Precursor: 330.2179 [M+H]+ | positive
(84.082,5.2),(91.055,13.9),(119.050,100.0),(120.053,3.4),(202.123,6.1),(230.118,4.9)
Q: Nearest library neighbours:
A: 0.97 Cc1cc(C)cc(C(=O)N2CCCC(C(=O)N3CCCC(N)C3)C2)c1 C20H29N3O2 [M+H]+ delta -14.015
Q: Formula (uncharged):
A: C19H27N3O2
Q: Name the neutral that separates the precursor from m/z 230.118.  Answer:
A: C5H12N2
Q: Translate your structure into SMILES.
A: Cc1ccc(C(=O)N2CCCC(C(=O)N3CCCC(N)C3)C2)cc1
Q: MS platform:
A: Bruker timsTOF Pro 2
Q: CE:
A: 40 eV
Q: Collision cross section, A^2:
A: 180.5
